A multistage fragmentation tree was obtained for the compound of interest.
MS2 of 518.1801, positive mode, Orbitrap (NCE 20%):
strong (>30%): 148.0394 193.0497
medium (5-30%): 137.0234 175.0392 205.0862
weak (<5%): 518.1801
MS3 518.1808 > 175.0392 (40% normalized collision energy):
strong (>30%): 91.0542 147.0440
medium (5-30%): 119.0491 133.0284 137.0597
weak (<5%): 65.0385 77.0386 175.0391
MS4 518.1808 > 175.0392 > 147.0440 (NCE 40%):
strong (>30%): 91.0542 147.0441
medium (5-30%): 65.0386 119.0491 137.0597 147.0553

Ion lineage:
C29H28NO8+ -(C19H21NO5)-> C10H7O3+ -(CO)-> C9H7O2+
Question: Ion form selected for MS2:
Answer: [M+H]+
Question: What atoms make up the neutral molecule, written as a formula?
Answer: C29H27NO8
Question: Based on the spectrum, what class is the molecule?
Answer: Benzene and substituted derivatives / Benzophenones
Question: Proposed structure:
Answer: c1(O)cc(OC2CCCC2)ccc1C(=O)c1ccc(OCc2ccc3c(=O)[nH]oc3c2)c(CCC(=O)O)c1
